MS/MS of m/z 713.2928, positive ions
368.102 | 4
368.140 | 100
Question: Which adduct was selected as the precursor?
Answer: [2M+Na]+
Question: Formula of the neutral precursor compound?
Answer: C18H23N3O2S
Question: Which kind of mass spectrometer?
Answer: Bruker timsTOF Pro 2
Question: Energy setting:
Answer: 60 eV
Question: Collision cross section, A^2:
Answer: 270.3
